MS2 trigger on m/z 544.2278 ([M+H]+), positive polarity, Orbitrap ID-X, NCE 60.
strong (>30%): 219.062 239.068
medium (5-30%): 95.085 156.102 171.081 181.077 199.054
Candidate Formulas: C27H40F2NO2PS2 (-0.2 ppm), C28H31F6NO3 (-0.5 ppm), C27H36ClF2NO6 (+1.1 ppm), C25H38ClF4NO3S (+1.5 ppm); 185 CHNOPSFCl formulas within 5 ppm
Formula: C28H31F6NO3
Fragments: 239.068 C13H10F3O+, 219.062 C13H9F2O+, 156.102 C8H14NO2+, 95.085 C7H11+
Groups: carboxylic acid; tertiary amine; benzene ring; piperidine; pyrrolidine; trifluoromethyl
Smiles: CC(c1ccc2ccc(OC3CCC(C(F)(F)F)CC3)c(C(F)(F)F)c2c1)N1C2CCC1CC(C(=O)O)C2
Name: Autotaxin modulator 1
